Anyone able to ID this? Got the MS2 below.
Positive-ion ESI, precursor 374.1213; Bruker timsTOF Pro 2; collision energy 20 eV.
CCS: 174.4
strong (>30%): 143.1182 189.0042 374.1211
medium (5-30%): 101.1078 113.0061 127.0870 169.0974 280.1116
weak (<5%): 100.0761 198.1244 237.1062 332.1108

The [M+H]+ assignment implies a neutral mass of 374.1213 - 1.0073 = 373.1140 Da.
A 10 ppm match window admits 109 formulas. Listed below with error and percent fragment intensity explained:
C10H18F3N7O3S -1.0 ppm, 100%
C13H17F2N7O2S +2.1 ppm, 100%
C15H23N3O4S2 +2.7 ppm, 100%
Tied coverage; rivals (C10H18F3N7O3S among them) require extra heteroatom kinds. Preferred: C15H23N3O4S2, +2.7 ppm, RDBE 6.
Interpreting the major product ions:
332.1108 C13H22N3O3S2+, loss of ketene (C2H2O)
280.1116 C13H18N3O2S+, loss of C2H6O2S
189.0042 C7H9O2S2+, loss of C8H15N3O2
169.0974 C8H13N2O2+, loss of C7H11NO2S2
143.1182 C7H15N2O+, loss of C8H9NO3S2
127.0870 C6H11N2O+, loss of C9H13NO3S2
101.1078 C5H13N2+, loss of C10H11NO4S2
Substructures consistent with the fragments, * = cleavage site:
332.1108 *N1CCCN(C(=O)NCc2ccc(S(=O)(=O)CC)s2)CC1
280.1116 *c1ccc(CNC(=O)N2CCCN(C(C)=O)CC2)s1
189.0042 *Cc1ccc(S(=O)(=O)CC)s1
169.0974 *C(=O)N1CCCN(C(C)=O)CC1
The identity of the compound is CCS(=O)(=O)c1ccc(CNC(=O)N2CCCN(C(C)=O)CC2)s1, formula C15H23N3O4S2.
